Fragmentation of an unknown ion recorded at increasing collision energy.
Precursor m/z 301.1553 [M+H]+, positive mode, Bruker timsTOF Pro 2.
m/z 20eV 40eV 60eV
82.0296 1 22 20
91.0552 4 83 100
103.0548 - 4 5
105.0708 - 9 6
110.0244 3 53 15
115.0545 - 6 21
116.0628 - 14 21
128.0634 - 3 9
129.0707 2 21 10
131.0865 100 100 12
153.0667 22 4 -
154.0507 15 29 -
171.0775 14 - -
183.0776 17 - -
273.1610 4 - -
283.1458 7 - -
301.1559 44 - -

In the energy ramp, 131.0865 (C10H11+) starts as the base peak and 91.0552 (C7H7+) ends as it.
Exercise: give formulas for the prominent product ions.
183.0776 C8H11N2O3+; 171.0775 C7H11N2O3+; 154.0507 C7H8NO3+; 153.0667 C7H9N2O2+; 131.0865 C10H11+; 129.0707 C10H9+; 116.0628 C9H8+; 115.0545 C9H7+
What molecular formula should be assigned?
C17H20N2O3
Identity:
4-(3-methyl-1,2-oxazole-5-carbonyl)-2-(2-phenylethyl)morpholine
Propose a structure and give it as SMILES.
Cc1cc(C(=O)N2CCOC(CCc3ccccc3)C2)on1
